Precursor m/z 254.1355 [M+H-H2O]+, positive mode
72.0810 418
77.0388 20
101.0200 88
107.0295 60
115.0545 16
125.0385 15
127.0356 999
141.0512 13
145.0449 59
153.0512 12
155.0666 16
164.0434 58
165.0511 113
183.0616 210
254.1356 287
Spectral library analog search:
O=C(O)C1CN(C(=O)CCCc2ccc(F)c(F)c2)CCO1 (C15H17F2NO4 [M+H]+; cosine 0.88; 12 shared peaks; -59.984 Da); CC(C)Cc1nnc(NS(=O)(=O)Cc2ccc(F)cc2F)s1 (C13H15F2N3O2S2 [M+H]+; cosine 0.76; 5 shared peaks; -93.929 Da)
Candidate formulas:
C7H19F2N7S (-1.0 ppm), C14H19F2NO2 (+1.5 ppm), C9H20ClF2N5 (+4.6 ppm), C17H18FNO (+5.7 ppm), C20H17N (+9.9 ppm); 14 CHNOPSFCl formulas within 10 ppm
Elemental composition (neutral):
C14H19F2NO2
Anyone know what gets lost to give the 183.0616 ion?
C4H9N
Functional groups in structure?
amide; alcohol; benzene ring; aryl fluoride
In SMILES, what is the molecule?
c1cc(F)c(F)cc1CCCC(=O)NCC(C)(C)O
Name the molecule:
4-(3,4-difluorophenyl)-N-(2-hydroxy-2-methylpropyl)butanamide
Instrument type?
Bruker timsTOF Pro 2
Collision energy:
20/40/60 eV combined
CCS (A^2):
151.6
